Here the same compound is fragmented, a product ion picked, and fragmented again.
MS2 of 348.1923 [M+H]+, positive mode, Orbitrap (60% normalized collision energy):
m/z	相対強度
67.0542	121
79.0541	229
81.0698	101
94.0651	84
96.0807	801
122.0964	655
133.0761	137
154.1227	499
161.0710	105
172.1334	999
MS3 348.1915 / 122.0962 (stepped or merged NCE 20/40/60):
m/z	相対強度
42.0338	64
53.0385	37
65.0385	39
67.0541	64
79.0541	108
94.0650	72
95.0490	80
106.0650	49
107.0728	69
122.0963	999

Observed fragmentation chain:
C18H26N3O4+, minus C10H14N2O4 gives C8H12N+
{"formula": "C18H25N3O4", "smiles": "COCC1(O)CCN(C(C)C(=O)N2CC(=O)Nc3ccccc32)CC1"}
